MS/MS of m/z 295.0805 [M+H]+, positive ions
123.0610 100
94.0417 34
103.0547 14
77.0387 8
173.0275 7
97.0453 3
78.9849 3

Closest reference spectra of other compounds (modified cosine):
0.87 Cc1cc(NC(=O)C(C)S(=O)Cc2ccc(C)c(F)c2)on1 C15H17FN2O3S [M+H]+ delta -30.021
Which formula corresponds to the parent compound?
C15H15FO3S
What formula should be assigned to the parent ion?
C15H16FO3S+
Note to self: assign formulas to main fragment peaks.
173.0275 C7H9O3S+; 123.0610 C8H8F+; 103.0547 C8H7+; 94.0417 C6H6O+; 77.0387 C6H5+
Enter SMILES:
Cc1ccc(F)cc1COc1ccc(S(C)(=O)=O)cc1
Which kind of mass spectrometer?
Bruker timsTOF Pro 2
Collision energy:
40 eV
CCS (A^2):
172.6
